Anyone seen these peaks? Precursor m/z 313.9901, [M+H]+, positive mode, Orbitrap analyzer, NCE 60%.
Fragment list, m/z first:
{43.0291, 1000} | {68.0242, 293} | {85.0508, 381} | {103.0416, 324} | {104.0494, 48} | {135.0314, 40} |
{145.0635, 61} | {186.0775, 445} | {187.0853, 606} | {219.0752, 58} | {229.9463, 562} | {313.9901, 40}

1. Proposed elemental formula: C9H8IN5
2. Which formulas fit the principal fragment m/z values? 187.0853 C9H9N5+, 186.0775 C9H8N5+
3. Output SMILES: Nc1nc(N)nc(-c2ccc(I)cc2)n1
